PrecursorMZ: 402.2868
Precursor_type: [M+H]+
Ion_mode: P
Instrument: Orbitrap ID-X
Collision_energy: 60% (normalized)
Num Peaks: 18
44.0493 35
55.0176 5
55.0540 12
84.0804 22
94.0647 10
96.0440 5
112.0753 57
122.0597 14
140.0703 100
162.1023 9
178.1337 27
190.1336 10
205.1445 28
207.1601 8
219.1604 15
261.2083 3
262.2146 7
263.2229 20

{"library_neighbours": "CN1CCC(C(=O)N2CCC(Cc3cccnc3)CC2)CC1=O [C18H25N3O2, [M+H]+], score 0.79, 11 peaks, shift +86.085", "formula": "C22H35N5O2", "fragments": "140.0703 C7H10NO2+, 112.0753 C6H10NO+, 44.0493 C2H6N+", "diagnostic_ions": "84.0804 = tetrahydropyridinium (piperidine type)", "rdbe": "8", "smiles": "Cc1cc(CN(CC(C)C)C(=O)C2CCN(C)C(=O)C2)nc(N2CCCCC2)n1"}
